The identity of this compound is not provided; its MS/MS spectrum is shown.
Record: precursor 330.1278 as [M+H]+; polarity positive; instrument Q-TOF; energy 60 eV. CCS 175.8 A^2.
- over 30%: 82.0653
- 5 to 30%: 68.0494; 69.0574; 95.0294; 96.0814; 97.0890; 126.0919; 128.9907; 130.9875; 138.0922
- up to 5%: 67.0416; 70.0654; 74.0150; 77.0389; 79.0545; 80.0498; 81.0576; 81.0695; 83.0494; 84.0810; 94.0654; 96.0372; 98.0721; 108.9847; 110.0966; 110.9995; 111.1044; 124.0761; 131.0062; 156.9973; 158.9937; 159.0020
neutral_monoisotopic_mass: 329.1194. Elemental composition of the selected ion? C16H22ClFNO3+. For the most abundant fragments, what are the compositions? 128.9907 C6H3ClF+; 97.0890 C6H11N+; 96.0814 C6H10N+; 95.0294 C6H4F+; 82.0653 C5H8N+. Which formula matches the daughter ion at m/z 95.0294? C6H4F+. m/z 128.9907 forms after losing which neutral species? C10H19NO3. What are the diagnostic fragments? 84.0810 = tetrahydropyridinium (piperidine type). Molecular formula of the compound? C16H21ClFNO3. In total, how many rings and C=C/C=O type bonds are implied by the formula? 6. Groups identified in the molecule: amide; benzene ring; piperidine; aryl fluoride; aryl chloride. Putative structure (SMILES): CCOCC1CCCCN1C(=O)COc1ccc(F)c(Cl)c1.
